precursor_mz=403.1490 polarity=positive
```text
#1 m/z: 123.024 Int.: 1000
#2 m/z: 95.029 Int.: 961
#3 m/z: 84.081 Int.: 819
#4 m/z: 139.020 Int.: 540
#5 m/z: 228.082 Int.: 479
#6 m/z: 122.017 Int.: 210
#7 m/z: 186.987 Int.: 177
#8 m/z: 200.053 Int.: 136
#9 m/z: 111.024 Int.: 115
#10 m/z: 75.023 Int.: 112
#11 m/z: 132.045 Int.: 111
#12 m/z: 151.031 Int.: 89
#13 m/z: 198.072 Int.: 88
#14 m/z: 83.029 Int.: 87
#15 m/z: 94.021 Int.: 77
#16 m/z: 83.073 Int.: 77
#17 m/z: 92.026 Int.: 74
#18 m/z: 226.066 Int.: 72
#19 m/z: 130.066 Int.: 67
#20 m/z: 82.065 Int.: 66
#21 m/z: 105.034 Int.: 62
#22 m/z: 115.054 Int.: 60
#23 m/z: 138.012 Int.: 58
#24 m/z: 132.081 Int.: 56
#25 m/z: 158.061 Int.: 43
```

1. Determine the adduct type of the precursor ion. [M+H]+
2. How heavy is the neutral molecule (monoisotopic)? 402.1413
3. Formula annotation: C21H23FN2O3S
4. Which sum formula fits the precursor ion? C21H24FN2O3S+
5. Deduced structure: O=C(c1ccc(F)c(S(=O)(=O)N2CCCCC2)c1)N1CCCc2ccccc21
6. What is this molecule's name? 1-[4-fluoro-3-(piperidine-1-sulfonyl)benzoyl]-1,2,3,4-tetrahydroquinoline
7. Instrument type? Bruker timsTOF Pro 2
8. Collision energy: 60 eV
9. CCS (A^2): 192.1
